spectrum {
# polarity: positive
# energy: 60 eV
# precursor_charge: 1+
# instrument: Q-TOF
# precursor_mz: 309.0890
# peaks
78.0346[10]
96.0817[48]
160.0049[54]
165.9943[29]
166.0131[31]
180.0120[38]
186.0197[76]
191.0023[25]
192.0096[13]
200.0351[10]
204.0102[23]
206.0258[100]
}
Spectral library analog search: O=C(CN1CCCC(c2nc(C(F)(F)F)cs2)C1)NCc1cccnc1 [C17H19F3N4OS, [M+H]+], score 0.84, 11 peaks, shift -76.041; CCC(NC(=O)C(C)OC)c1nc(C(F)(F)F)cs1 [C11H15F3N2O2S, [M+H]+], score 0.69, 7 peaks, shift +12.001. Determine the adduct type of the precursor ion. [M+H]+. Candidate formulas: C16H17ClO4 (+0.6 ppm), C12H15F3N2O2S (+3.5 ppm), C8H14FN6O4P (+6.2 ppm), C15H14F2N2OS (+7.2 ppm); 65 CHNOPSFCl formulas within 10 ppm. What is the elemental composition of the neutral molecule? C12H15F3N2O2S. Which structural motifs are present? carboxylic acid; tertiary amine; piperidine; thiazole; trifluoromethyl. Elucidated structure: C(CC(=O)O)N1CCCC(c2nc(C(F)(F)F)cs2)C1.
